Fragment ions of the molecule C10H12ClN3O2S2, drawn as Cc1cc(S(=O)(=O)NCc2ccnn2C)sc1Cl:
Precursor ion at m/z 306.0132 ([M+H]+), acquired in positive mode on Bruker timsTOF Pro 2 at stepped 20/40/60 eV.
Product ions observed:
83.060 / 47 <C4H7N2+>; 95.061 / 100 <C5H7N2+>; 96.058 / 22; 110.072 / 42 <C5H8N3+>; 194.934 / 21 <C5H4ClO2S2+>
306.014 / 90 <C10H13ClN3O2S2+>
